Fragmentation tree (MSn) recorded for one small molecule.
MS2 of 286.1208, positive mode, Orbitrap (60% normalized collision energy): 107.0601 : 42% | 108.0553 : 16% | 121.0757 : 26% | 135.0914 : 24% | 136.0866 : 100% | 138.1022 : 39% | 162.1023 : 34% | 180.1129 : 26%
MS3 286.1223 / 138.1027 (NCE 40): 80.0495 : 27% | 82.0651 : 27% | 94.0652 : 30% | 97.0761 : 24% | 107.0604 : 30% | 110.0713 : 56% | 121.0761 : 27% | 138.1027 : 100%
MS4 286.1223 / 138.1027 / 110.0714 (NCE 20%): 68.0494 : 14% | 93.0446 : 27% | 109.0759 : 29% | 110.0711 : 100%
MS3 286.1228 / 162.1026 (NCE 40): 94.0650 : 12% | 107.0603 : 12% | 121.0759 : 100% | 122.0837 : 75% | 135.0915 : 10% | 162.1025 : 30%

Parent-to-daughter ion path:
C12H20N3O3S+, minus C5H8O3S gives C7H12N3+, minus C2H4 gives C5H8N3+
C12H20N3O3S+, minus C3H8O3S gives C9H12N3+
Question: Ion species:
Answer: [M+H]+
Question: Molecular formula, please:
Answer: C12H19N3O3S
Question: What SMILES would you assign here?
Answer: CC(C)S(=O)(=O)CC(=O)Nc1c2c(nn1C)CCC2
